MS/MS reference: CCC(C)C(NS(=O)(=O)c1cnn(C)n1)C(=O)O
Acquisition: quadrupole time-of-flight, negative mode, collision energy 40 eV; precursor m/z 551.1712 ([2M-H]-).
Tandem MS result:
strong (>30%): 275.082
medium (5-30%): 161.013 146.003
weak (<5%): 82.041
Ion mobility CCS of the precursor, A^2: 215.5
